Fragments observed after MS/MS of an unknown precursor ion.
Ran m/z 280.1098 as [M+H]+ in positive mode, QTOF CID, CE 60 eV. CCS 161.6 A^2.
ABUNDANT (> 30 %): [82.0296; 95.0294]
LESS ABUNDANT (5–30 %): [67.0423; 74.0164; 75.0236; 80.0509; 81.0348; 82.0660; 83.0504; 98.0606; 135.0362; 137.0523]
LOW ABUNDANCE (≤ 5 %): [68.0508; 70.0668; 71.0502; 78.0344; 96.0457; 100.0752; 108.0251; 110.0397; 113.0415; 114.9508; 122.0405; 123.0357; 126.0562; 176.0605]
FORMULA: C13H14FN3O3
GROUPS: alcohol, benzene ring, pyrrolidine, aryl fluoride
SMILES: OC1CC(CO)N(c2nc(-c3ccc(F)cc3)no2)C1
NAME: (3R,5S)-1-[3-(4-fluorophenyl)-1,2,4-oxadiazol-5-yl]-5-(hydroxymethyl)pyrrolidin-3-ol
